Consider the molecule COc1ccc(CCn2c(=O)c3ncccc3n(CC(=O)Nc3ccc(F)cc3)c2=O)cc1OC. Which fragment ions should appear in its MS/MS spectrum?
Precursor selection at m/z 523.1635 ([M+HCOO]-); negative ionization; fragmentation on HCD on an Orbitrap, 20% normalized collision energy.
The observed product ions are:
**+++ > 30 %** 477.1576 [C25H22FN4O5-]
**++ 5–30 %** 340.1294 [C18H18N3O4-] / 366.1089 [C19H16N3O5-]
**+ ≤ 5 %** 326.1134 [C17H16N3O4-]
